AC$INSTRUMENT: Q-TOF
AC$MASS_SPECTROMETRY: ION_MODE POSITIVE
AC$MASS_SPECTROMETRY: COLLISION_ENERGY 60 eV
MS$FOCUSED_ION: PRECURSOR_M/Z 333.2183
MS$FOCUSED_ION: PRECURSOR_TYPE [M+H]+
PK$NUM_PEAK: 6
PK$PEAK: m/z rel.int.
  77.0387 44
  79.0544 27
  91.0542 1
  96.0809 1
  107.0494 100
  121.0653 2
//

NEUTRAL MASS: 332.2100
PRECURSOR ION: C19H29N2O3+
FRAGMENTS: 107.0494 C7H7O+; 79.0544 C6H7+; 77.0387 C6H5+
DIAGNOSTIC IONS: 77.0387 = phenyl
FORMULA: C19H28N2O3
RDBE: 7
GROUPS: amide; alcohol; tertiary amine; benzene ring; piperidine
SMILES: NC(=O)CC1(O)CCCN(Cc2ccccc2OC2CCCC2)C1
